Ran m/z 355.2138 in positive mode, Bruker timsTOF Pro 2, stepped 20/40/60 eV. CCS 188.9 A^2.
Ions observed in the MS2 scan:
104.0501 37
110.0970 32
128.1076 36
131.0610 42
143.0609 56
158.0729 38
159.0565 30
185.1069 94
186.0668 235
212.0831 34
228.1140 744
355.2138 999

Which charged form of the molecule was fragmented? [M+H]+. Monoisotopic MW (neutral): 354.2056. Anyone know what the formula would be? C20H26N4O2. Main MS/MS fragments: 228.1140 C13H14N3O+; 186.0668 C10H8N3O+; 185.1069 C12H13N2+; 158.0729 C9H8N3+; 143.0609 C9H7N2+. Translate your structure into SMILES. CC(C)c1c(NC(=O)NC23CC2COC3(C)C)cnn1-c1ccccc1. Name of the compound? 3-{2,2-dimethyl-3-oxabicyclo[3.1.0]hexan-1-yl}-1-[1-phenyl-5-(propan-2-yl)-1H-pyrazol-4-yl]urea.
